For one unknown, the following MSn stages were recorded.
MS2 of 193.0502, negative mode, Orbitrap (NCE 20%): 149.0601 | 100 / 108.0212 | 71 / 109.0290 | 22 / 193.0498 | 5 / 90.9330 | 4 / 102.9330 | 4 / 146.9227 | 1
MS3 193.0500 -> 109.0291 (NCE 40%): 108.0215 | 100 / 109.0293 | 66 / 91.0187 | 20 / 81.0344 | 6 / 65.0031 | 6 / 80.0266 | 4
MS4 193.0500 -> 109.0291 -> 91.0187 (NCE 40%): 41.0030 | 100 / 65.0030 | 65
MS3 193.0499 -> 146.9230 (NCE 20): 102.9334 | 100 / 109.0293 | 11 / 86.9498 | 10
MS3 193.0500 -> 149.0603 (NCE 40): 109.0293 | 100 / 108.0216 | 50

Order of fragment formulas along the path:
C10H9O4- -(C4H4O2)-> C6H5O2- -(H2O)-> C6H3O-
C10H9O4- -(CO2)-> C9H9O2-
adduct: [M-H]-
formula: C10H10O4
smiles: CC1Oc2ccccc2OC1C(=O)O
